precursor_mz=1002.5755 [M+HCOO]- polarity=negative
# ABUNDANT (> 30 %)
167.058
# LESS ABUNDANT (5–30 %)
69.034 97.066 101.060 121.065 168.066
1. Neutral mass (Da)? 957.5814
2. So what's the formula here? C53H83NO14
3. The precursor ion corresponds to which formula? C54H84NO16-
4. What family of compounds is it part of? Phenylpropanoids and polyketides / Macrolide lactams
5. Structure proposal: OCCOC1CCC(CC(C)C2CC(=O)C(C)C=C(C)C(O)C(OC)C(=O)C(C)CC(C)C=CC=CC=C(C)C(OC)CC3CCC(C)C(O)(O3)C(=O)C(=O)N3CCCCC3C(=O)O2)CC1OC
6. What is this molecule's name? 001, RAD
7. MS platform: Orbitrap ID-X
8. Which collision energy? NCE 60
